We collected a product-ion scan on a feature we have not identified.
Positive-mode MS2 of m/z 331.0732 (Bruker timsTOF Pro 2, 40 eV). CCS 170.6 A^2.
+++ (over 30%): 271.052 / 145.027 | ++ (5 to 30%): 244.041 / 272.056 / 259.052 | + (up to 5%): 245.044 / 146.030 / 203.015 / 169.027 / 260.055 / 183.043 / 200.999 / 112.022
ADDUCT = [M+H]+
NEUTRAL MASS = 330.0650
FORMULA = C14H13F3N2O2S
RDBE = 8
SMILES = COCC(=O)Nc1nc(C)c(Cc2ccc(F)c(F)c2F)s1
NAME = 2-methoxy-N-{4-methyl-5-[(2,3,4-trifluorophenyl)methyl]-1,3-thiazol-2-yl}acetamide
